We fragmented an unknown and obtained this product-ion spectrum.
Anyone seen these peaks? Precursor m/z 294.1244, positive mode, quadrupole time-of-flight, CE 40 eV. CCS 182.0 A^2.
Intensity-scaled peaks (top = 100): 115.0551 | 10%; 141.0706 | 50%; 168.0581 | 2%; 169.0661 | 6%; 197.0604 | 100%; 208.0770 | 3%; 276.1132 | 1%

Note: [M+H]+ assumed; M = 294.1244 - 1.0073 = 293.1171 Da.
Accurate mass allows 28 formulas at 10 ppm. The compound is C17H15N3O2 (+2.4 ppm, 12 rings plus double bonds).
Main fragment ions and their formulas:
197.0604 C13H9O2+, loss of C4H7N3
169.0661 C12H9O+, loss of C5H7N3O
141.0706 C11H9+, loss of C6H7N3O2
Pretty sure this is Cn1cc(NC(=O)c2ccc(Oc3ccccc3)cc2)cn1 - formula checks out as C17H15N3O2.
